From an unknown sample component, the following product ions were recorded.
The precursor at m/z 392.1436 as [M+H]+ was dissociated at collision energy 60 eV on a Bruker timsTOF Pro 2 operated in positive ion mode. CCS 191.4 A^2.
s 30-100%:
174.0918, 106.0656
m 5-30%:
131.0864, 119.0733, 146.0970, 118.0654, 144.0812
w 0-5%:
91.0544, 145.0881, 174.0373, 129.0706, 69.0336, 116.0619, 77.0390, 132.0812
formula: C22H21N3O2S
smiles: O=C(Cc1csc(-c2ccccc2)n1)NCc1ccc(N2CCCC2=O)cc1
